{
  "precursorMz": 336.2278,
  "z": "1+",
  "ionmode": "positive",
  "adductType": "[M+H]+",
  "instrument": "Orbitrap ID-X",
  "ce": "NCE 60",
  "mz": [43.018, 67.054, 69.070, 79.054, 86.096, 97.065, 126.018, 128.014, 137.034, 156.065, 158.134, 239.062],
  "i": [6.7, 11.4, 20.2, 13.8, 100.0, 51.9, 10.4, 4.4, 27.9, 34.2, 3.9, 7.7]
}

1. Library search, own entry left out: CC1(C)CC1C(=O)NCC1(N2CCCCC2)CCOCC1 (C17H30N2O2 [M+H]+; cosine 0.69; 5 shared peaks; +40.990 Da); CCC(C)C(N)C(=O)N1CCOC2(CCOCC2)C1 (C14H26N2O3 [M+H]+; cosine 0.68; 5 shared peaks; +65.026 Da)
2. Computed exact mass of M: 335.2209
3. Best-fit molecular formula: C18H29N3O3
4. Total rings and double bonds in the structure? 6
5. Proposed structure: CC(C)c1cc(C(=O)NCC2(N3CCCCC3)CCOCC2)no1
